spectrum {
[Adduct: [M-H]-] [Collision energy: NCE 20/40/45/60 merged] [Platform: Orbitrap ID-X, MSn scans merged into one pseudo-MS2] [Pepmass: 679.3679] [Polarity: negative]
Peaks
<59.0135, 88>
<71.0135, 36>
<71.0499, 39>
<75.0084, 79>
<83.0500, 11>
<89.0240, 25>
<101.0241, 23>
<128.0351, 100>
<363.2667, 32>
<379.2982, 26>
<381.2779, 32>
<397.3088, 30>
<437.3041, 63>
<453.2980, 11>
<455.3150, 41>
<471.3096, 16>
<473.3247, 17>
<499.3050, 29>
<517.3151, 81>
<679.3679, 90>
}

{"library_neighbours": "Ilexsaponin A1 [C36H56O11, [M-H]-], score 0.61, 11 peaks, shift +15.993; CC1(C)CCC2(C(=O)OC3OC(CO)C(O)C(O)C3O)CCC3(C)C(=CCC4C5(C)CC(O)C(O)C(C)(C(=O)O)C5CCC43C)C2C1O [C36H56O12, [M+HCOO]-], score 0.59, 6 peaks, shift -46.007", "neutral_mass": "680.3772", "formula": "C36H56O12", "precursor_ion": "C36H55O12-", "fragments": "517.3151 C30H45O7-; 455.3150 C29H43O4-; 437.3041 C29H41O3-; 381.2779 C26H37O2-; 75.0084 C2H3O3-; 71.0499 C4H7O-; 71.0135 C3H3O2-; 59.0135 C2H3O2-", "neutral_losses": "C6H10O5 (an anhydrohexose) to 517.3151", "diagnostic_ions": "59.0135 = acetate or sugar cross-ring ion", "smiles": "CC1CCC2(C(=O)OC3OC(CO)C(O)C(O)C3O)CCC3(C)C(=CCC4C5(C)CC(O)C(O)C(C)(C(=O)O)C5CCC43C)C2C1(C)O", "name": "Suavissimoside R1", "main_family": "Rosaceae"}
